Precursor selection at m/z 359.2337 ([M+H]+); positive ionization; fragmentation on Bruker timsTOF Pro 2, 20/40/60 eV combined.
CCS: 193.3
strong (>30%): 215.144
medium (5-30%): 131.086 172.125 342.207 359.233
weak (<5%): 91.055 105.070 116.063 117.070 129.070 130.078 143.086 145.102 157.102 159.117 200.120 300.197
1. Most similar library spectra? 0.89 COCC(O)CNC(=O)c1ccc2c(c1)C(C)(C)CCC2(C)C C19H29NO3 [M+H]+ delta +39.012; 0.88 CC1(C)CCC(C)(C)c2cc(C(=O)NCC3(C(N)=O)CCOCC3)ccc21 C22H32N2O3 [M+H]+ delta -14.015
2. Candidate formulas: C21H30N2O3 (+2.2 ppm), C20H35ClO3 (-2.9 ppm), C15H32F2N2O5 (-4.2 ppm), C16H28F2N6O (-7.9 ppm), C19H29F3N2O (+9.0 ppm); 29 CHNOPSFCl formulas within 10 ppm
3. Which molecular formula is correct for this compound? C21H30N2O3
4. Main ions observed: 342.207 C21H28NO3+; 215.144 C15H19O+; 172.125 C13H16+
5. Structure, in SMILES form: CC1(C)CCC(C)(C)c2cc(C(=O)N3CCOCC3CC(N)=O)ccc21
